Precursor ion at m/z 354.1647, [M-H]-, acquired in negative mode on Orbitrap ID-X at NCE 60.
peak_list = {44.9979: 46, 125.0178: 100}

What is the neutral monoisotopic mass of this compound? 355.1718. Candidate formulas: C20H25N3OS (+0.4 ppm), C13H22FN9S (+4.7 ppm), C10H26FN9S2 (-4.7 ppm); 25 CHNOPSFCl formulas within 5 ppm. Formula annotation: C20H25N3OS. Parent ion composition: C20H24N3OS-. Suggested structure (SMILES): O=C(Nc1nc2c(s1)CN(Cc1ccccc1)CC2)C1CCCCC1. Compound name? N-{5-BENZYL-4H,5H,6H,7H-[1,3]THIAZOLO[5,4-C]PYRIDIN-2-YL}CYCLOHEXANECARBOXAMIDE.
